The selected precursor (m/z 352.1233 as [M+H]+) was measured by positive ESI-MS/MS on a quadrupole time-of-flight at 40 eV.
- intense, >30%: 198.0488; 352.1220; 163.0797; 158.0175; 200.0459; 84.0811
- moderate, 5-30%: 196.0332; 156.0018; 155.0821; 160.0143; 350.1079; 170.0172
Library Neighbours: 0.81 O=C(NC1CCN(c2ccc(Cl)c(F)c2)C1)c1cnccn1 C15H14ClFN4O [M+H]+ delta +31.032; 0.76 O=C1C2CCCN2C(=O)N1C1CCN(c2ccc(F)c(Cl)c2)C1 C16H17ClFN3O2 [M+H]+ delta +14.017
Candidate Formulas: C9H21Cl2F2N7O (+2.1 ppm), C8H21ClF2N7O2P (+2.6 ppm), C17H19ClFN3O2 (+3.0 ppm); 79 CHNOPSFCl formulas within 10 ppm
Formula: C17H19ClFN3O2
Smiles: O=C1NC2(CCCC2)C(=O)N1C1CCN(c2ccc(Cl)c(F)c2)C1
